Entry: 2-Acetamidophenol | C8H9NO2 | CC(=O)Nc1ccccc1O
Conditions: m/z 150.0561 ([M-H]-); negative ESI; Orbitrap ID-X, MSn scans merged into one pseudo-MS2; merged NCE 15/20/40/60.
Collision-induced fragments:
108.0453 100 C6H6NO-
107.0374 29 C6H5NO-
150.0560 9 C8H8NO2-
